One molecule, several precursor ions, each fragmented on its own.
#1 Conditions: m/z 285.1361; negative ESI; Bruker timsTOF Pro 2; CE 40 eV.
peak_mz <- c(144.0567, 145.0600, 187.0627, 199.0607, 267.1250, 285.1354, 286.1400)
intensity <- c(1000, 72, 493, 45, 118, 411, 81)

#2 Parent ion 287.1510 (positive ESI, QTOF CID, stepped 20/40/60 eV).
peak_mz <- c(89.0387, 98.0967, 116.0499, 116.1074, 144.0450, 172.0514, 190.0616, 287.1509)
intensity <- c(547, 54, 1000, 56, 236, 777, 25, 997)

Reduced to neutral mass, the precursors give 286.1434 from 285.1361 as [M-H]-; 286.1437 from 287.1510 as [M+H]+.
FORMULA: C15H18N4O2
FRAGMENTS: from the [M-H]- precursor, 267.1250 C15H15N4O-, 199.0607 C10H7N4O-, 187.0627 C9H7N4O-, 144.0567 C8H6N3-
SMILES: CC1(O)CCN(C(=O)c2cc(-c3ccncc3)[nH]n2)CC1
